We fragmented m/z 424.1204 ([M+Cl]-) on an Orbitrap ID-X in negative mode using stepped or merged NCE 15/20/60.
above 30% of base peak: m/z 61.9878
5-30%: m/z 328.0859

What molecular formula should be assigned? C20H24ClN3O3
The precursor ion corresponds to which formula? C20H24Cl2N3O3-
Q: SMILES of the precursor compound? Cn1c(C(=O)N2CCCC(C(=O)N3CCOCC3)C2)c(Cl)c2ccccc21
